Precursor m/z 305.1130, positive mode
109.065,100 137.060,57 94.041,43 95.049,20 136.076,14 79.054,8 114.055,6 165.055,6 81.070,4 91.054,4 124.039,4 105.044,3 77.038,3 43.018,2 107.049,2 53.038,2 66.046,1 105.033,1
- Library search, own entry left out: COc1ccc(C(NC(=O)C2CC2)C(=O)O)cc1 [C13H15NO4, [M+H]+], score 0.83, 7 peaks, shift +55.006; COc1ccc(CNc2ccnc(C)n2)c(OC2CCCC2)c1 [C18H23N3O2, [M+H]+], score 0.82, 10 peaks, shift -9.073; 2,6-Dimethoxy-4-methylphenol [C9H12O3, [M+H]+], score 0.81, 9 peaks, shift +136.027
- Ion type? [M+H]+
- Neutral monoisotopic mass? 304.1059
- Formula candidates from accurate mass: C13H18F2N2O2S (+0.1 ppm), C15H16N2O5 (-0.7 ppm), C21H14F2 (-2.1 ppm), C16H20N2S2 (-3.5 ppm); 21 CHNOPSFCl formulas within 5 ppm
- What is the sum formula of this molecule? C15H16N2O5
- What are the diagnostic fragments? 91.054 = benzyl/tropylium, 77.038 = phenyl
- RDBE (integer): 9
- Which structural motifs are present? carboxylic acid; amide; methoxy; benzene ring
- Structure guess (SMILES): COc1ccc(C(NC(=O)Cc2cc(C)on2)C(=O)O)cc1
- MS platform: Orbitrap ID-X
- Collision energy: NCE 60
